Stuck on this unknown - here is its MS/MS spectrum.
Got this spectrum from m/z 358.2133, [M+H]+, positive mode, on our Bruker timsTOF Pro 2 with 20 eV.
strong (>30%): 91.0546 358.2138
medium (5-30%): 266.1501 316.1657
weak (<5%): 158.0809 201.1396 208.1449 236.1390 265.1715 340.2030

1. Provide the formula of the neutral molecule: C20H27N3O3
2. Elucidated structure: CC(C)n1cc(C2CN(C(=O)COCc3ccccc3)CC2CO)cn1
